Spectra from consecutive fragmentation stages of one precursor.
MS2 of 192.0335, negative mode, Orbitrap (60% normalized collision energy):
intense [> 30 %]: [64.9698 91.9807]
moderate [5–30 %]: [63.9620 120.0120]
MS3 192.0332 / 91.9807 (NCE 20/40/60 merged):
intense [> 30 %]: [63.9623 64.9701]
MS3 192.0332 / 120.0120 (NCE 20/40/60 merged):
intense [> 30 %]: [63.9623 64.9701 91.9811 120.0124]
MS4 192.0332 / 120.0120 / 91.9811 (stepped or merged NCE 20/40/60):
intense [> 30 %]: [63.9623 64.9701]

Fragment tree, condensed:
C6H10NO4S-, minus C5H8O2 gives CH2NO2S-
C6H10NO4S-, minus C3H4O2 gives C3H6NO2S-, minus C2H4 gives CH2NO2S-
Which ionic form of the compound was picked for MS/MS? [M-H]-. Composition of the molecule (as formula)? C6H11NO4S. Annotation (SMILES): O=C(O)CCN1CCCS1(=O)=O.
